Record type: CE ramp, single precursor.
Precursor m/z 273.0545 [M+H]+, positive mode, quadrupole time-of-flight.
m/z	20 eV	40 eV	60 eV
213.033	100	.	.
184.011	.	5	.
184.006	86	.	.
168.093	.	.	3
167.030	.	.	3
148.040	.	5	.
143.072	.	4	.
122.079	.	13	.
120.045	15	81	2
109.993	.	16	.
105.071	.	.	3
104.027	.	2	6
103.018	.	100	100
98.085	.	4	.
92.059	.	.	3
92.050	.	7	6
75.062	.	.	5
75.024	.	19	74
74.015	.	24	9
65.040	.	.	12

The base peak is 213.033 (C8H9N2O3S+) when the collision energy is low and 103.018 (C7H3O+) when it is high.
Q: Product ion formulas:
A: 213.033 C8H9N2O3S+, 184.006 C7H6NO3S+, 120.045 C7H6NO+, 103.018 C7H3O+, 75.024 C6H3+, 74.015 C6H2+
Q: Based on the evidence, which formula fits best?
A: C10H12N2O5S
Q: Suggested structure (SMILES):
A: NC(=O)c1ccc(S(=O)(=O)NCCC(=O)O)cc1
